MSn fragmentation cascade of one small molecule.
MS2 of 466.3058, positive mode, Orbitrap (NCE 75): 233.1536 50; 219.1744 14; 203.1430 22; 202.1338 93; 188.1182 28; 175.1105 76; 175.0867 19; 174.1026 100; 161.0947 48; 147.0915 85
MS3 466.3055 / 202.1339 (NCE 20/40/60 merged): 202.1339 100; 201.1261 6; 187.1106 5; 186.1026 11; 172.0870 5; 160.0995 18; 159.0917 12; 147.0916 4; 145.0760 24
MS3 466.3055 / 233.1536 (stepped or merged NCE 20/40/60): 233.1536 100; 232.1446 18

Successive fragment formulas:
C28H40N3O3+, minus C16H24O3 gives C12H16N3+
C28H40N3O3+, minus C13H19N3O gives C15H21O2+
1. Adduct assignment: [M+H]+
2. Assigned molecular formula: C28H39N3O3
3. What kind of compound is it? Organic oxygen compounds > Organooxygen compounds > Carbonyl compounds
4. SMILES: Cc1cc2nc(NCCCO)n(CC(=O)c3cc(C(C)(C)C)c(O)c(C(C)(C)C)c3)c2cc1C
